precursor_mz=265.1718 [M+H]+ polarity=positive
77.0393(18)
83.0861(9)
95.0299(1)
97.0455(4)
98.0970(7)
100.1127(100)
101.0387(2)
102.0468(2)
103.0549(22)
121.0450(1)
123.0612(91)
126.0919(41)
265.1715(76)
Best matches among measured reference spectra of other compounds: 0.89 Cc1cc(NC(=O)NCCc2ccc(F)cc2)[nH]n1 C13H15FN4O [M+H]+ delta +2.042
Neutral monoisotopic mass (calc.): 264.1638
Molecular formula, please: C15H21FN2O
Give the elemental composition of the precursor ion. C15H22FN2O+
Inferred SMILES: N1(C(=O)NCc2ccc(C)c(F)c2)CCCCC1C
Which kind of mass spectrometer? Bruker timsTOF Pro 2
CE: stepped 20/40/60 eV
Collision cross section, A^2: 164.2
